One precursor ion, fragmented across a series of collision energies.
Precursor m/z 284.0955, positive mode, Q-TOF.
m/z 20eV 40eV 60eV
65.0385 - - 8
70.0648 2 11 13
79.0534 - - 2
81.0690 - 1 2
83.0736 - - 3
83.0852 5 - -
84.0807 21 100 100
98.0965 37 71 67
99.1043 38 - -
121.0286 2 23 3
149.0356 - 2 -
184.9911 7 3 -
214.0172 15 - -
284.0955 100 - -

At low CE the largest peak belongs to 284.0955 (C13H18NO4S+); by high CE, 84.0807 (C5H10N+) is largest.
adduct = [M+H]+
formula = C13H17NO4S
smiles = CC1CCCN(S(=O)(=O)c2cccc(C(=O)O)c2)C1
